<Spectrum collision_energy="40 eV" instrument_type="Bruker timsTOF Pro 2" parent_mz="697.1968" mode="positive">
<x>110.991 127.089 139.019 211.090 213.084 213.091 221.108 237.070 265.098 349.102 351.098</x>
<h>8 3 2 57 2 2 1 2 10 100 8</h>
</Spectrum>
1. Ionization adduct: [2M+H]+
2. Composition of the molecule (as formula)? C17H17FN2O3S
3. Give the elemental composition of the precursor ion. C34H35F2N4O6S2+
4. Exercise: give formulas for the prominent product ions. 349.102 C17H18FN2O3S+, 211.090 C10H15N2OS+
5. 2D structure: O=C(c1cccs1)N1CCCN(C(=O)c2c(O)cccc2F)CC1
